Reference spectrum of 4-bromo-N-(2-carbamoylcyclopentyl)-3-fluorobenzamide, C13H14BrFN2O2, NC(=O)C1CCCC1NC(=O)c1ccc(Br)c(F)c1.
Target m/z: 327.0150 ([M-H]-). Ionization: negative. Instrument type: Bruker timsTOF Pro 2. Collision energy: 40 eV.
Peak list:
over 30%: 78.9199 [Br-] 153.0666 [C7H9N2O2-] 217.9445 172.9404 [C6H3BrF-] 215.9462 [C7H4BrFNO-] 309.0042 [C13H11BrFN2O-] | 5 to 30%: 94.0290 [C5H4NO-] 111.0462 94.0319 110.0612 [C6H8NO-] | up to 5%: 188.0548 110.9999 327.0193 111.0225 82.0295 [C4H4NO-]
Ion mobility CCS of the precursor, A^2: 165.5
